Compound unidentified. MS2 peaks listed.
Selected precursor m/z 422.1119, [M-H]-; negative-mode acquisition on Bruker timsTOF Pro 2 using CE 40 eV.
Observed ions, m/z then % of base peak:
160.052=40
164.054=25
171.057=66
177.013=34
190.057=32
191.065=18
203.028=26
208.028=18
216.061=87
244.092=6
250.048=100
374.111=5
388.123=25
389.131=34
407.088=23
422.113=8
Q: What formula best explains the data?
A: C21H21N5OS2
Q: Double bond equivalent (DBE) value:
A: 14
Q: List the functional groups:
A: aniline nitrogen, thioether, benzene ring, thiophene, pyrimidine
Q: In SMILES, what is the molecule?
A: CC1CCc2c(sc3nc(SC(C)c4nc5ccccc5c(=O)[nH]4)nc(N)c23)C1
